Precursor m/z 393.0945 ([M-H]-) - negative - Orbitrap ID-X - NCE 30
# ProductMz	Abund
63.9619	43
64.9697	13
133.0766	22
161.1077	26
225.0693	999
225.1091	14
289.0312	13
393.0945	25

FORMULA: C18H22N2O4S2
SMILES: Cc1ccc(N2CCCS2(=O)=O)cc1NS(=O)(=O)CCc1ccccc1
